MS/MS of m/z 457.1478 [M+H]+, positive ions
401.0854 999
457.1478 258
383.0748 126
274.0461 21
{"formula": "C23H25ClN4O2S", "class": "Thienodiazepines", "smiles": "c1(C)c(C)sc2c1C(c1ccc(Cl)cc1)=NC(CC(=O)OC(C)(C)C)c1nnc(C)n1-2", "name": "(-)-JQ1", "instrument": "Orbitrap ID-X", "collision_energy": "NCE 20%"}
